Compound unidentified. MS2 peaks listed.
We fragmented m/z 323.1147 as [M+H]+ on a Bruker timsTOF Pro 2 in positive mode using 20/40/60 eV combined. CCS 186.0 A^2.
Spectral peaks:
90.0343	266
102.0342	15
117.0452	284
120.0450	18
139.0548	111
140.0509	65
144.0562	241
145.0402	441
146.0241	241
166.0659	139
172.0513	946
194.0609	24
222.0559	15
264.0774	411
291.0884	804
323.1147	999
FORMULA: C17H14N4O3
GROUPS: ester; amide; methoxy; benzene ring
SMILES: COC(=O)c1ccccc1NC(=O)c1cccc(-n2cncn2)c1
NAME: methyl 2-[3-(1H-1,2,4-triazol-1-yl)benzamido]benzoate
